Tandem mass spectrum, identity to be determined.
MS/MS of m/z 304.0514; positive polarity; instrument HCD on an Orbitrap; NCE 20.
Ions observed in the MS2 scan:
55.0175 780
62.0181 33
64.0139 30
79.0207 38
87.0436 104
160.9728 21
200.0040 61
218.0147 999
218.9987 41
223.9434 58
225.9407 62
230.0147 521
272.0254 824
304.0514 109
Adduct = [M+H]+
Formula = C11H14ClN3O3S
Smiles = N(CCC(=O)OC)C(=O)c1nc(SCC)ncc1Cl
